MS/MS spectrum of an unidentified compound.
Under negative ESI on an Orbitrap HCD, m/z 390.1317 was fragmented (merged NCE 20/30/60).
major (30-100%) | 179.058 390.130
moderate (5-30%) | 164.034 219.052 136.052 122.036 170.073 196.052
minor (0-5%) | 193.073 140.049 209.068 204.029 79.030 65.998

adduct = [M-H]-
formula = C19H17N7O3
smiles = Cn1c(=O)c2c(ncn2CC(=O)Nc2ccc(-c3ccccc3)nn2)n(C)c1=O
